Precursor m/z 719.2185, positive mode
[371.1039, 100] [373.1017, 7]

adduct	[2M+Na]+
formula	C17H20N2O4S
precursor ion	C34H40N4NaO8S2+
instrument	Bruker timsTOF Pro 2
collision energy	40 eV
ccs	259.9
